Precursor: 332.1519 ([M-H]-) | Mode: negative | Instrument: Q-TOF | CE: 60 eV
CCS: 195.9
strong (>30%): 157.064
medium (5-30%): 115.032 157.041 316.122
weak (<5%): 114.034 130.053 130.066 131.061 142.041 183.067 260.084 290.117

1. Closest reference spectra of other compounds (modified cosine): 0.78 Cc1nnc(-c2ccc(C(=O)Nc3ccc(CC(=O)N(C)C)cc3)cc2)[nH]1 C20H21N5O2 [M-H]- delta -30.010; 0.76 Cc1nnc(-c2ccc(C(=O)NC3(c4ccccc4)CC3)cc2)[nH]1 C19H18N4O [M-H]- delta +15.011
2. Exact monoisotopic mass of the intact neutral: 333.1590
3. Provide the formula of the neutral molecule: C19H19N5O
4. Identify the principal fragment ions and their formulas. 316.122 C18H14N5O-; 157.041 C9H5N2O-; 130.053 C8H6N2-
5. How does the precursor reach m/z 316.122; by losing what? CH4
6. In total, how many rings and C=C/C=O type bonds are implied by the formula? 13
7. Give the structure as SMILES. Cc1nnc(-c2ccc(C(=O)Nc3ccc4c(c3)N(C)CC4)cc2)[nH]1
